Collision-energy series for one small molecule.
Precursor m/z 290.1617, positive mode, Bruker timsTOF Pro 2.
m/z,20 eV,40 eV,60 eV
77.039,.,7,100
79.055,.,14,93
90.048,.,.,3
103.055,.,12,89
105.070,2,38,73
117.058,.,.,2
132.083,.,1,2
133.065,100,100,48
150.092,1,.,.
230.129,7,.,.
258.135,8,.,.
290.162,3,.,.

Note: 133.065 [C9H9O+] is the top peak at low CE, replaced by 77.039 [C6H5+] once the energy is high.
Adduct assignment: [M+H]+. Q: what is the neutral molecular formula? C14H19N5O2. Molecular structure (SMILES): CCc1ccc(C(=O)NC(C)(COC)c2nn[nH]n2)cc1.
